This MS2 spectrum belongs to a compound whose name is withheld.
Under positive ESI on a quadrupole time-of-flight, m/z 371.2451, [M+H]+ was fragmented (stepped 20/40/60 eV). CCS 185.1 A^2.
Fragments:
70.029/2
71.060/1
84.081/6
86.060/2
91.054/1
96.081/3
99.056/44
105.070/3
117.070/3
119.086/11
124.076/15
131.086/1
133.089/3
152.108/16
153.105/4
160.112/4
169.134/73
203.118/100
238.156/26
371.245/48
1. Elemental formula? C21H30N4O2
2. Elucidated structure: O=C(NCCN1CCc2ccccc2C1)N1CCC(N2CCCC2=O)CC1
